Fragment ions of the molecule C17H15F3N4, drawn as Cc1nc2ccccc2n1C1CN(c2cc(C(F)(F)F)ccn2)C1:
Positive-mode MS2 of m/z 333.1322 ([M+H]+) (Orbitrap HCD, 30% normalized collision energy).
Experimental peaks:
Mz = { 201.063, 333.132, 191.043, 159.092, 164.032, 173.032 };
y = { 100, 22, 11, 7, 5, 3 };
assignment = ["C9H8F3N2+", "C17H16F3N4+", "", "C10H11N2+", "", "C7H4F3N2+"]
